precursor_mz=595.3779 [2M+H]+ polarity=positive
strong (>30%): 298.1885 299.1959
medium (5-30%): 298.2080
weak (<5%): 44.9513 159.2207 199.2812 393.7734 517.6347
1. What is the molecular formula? C18H23N3O
2. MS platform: Bruker timsTOF Pro 2
3. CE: 20 eV
4. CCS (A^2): 242.3
